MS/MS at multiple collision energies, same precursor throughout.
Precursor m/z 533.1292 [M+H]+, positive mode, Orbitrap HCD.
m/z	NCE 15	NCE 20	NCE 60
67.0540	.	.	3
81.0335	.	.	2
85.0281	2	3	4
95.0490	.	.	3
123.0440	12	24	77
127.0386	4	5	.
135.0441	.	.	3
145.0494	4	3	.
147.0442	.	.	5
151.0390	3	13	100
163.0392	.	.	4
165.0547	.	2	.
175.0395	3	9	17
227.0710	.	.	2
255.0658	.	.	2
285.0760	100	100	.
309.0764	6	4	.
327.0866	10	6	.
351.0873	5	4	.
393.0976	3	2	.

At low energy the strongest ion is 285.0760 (C16H13O5+), but at high energy 151.0390 (C8H7O3+) outgrows it.
FRAGMENTS	285.0760 C16H13O5+, 175.0395 C10H7O3+, 151.0390 C8H7O3+, 123.0440 C7H7O2+
FORMULA	C25H24O13
CLASS	Phenylpropanoids and polyketides > Isoflavonoids > Furanoisoflavonoids
SMILES	O=C(O)CC(=O)OCC1OC(Oc2ccc3c(c2)OCC2c4cc5c(cc4OC32)OCO5)C(O)C(O)C1O
MAIN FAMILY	Fabaceae
